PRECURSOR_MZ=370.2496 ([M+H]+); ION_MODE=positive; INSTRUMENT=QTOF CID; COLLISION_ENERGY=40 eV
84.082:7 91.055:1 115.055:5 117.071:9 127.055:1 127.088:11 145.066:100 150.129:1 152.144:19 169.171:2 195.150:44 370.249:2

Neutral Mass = 369.2416
Formula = C22H31N3O2
Precursor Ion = C22H32N3O2+
Fragments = 195.150 C11H19N2O+, 152.144 C10H18N+, 145.066 C10H9O+, 127.088 C6H11N2O+, 117.071 C9H9+, 115.055 C9H7+, 84.082 C5H10N+
Smiles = CC(c1cc2ccccc2o1)N(C)C(=O)NC1CCN(C2CCCC2)CC1
